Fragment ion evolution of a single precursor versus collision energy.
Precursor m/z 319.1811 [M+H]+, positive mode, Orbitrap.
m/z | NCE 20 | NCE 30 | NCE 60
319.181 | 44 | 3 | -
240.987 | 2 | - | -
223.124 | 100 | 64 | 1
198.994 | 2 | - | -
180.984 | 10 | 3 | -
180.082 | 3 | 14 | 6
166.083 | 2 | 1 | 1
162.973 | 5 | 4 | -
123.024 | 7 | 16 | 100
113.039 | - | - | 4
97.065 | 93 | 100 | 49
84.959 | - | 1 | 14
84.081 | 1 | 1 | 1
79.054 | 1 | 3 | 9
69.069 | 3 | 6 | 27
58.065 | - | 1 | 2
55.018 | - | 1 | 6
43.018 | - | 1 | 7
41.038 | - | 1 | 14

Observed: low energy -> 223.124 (C12H16FN2O+) base peak; high energy -> 123.024 (C7H4FO+) base peak.
FRAGMENTS: 223.124 C12H16FN2O+; 180.082 C10H11FNO+; 123.024 C7H4FO+; 97.065 C6H9O+; 69.069 C5H9+; 41.038 C3H5+
FORMULA: C18H23FN2O2
SMILES: CC1(C)CC1C(=O)N1CCCN(C(=O)c2ccc(F)cc2)CC1
